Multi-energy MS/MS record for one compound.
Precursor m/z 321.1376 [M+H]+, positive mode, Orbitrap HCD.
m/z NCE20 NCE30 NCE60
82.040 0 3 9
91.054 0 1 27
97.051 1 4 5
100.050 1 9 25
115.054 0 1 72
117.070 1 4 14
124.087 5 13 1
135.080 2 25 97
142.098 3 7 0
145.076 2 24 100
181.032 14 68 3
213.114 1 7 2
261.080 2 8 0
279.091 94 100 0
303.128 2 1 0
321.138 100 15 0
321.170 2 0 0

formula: C15H20N4O2S
smiles: CC(C)n1ncnc1CNS(=O)(=O)c1ccc2c(c1)CCC2
